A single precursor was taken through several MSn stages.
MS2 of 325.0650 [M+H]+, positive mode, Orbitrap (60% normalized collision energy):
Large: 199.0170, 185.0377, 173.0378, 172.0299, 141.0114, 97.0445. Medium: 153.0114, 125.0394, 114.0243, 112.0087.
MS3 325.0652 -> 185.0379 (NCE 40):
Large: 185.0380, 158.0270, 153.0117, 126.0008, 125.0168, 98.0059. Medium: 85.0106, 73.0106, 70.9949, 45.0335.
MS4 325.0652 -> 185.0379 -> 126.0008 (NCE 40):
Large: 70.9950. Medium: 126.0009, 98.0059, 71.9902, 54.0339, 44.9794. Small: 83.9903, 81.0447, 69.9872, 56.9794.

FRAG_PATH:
C14H14FN2O4S+ -(C7H5FO2)-> C7H9N2O2S+ -(C2H5NO)-> C5H4NOS+
FORMULA: C14H13FN2O4S
SMILES: COC(=O)c1sc(NC(=O)COc2ccccc2F)nc1C
